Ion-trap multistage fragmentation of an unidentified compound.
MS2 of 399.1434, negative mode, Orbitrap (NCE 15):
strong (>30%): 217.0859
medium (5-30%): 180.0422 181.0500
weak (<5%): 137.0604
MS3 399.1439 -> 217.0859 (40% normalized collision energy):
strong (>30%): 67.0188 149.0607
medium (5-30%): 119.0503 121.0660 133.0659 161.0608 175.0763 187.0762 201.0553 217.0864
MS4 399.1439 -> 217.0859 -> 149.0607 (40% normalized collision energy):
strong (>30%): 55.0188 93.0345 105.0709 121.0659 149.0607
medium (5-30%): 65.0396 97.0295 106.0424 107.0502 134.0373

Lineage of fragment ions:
C22H23O7- -(C9H10O4)-> C13H13O3- -(C4H4O)-> C9H9O2-
1. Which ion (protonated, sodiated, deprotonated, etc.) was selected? [M-H]-
2. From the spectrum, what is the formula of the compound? C22H24O7
3. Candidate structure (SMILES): CC=CC1=CC2=C(CO1)C(=O)C(C)(OC(=O)c1c(C)cc(O)cc1OC)C(O)C2
4. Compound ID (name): Kasanosin C
